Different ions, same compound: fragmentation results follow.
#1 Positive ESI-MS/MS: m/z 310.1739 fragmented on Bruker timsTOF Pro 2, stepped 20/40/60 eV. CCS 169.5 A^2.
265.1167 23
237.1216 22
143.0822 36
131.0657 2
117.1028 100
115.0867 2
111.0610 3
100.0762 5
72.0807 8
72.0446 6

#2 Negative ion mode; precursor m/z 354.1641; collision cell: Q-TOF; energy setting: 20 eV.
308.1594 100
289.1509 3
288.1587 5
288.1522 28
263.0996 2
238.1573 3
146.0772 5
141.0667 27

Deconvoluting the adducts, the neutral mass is 309.1666 from 310.1739 as [M+H]+, 309.1659 from 354.1641 as [M+HCOO]-.
FORMULA	C13H22F3N3O2
FRAGMENTS	from the [M+H]+ precursor, 265.1167 C11H16F3N2O2+, 237.1216 C10H16F3N2O+, 143.0822 C6H11N2O2+, 117.1028 C5H13N2O+, 72.0807 C4H10N+
SMILES	CC(NC(=O)NC(C1CCCC1)C(F)(F)F)C(=O)N(C)C
